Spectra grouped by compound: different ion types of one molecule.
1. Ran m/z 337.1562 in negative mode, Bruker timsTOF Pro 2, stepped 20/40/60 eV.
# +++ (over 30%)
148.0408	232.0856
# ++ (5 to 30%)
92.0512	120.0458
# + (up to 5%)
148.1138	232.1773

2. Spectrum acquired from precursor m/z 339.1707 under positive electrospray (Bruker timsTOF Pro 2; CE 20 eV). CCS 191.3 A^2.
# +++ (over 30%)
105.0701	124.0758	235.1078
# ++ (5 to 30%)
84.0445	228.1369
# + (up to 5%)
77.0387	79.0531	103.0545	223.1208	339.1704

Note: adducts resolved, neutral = 338.1635 from 337.1562 as [M-H]-; 338.1634 from 339.1707 as [M+H]+.
formula: C20H22N2O3
fragments: from the [M+H]+ precursor, 235.1078 C12H15N2O3+, 228.1369 C15H18NO+, 124.0758 C7H10NO+, 105.0701 C8H9+, 84.0445 C4H6NO+
smiles: Cc1cc(OC(C)c2ccccc2)ccc1NC(=O)C1CCC(=O)N1
